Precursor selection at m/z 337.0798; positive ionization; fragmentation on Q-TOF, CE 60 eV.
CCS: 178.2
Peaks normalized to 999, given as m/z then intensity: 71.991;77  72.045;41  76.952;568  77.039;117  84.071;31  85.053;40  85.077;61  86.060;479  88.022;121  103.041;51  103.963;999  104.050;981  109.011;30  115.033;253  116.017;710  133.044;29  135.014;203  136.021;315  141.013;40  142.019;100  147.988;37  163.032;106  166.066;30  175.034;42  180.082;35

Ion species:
[M+H]+
MONOISOTOPIC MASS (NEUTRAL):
336.0715
What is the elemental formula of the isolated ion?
C14H17N4O2S2+
Note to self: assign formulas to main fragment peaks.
163.032 C8H7N2S+; 142.019 C5H6N2OS+; 116.017 C4H6NOS+; 115.033 C4H7N2S+; 88.022 C3H6NS+; 86.060 C4H8NO+; 77.039 C6H5+; 71.991 C2H2NS+
Hallmark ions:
77.039 = phenyl
Molecular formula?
C14H16N4O2S2
What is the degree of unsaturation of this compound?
9
Functional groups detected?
amide, thioether, benzene ring
2D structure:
CC(=O)NCCNC(=O)CSc1nc(-c2ccccc2)ns1
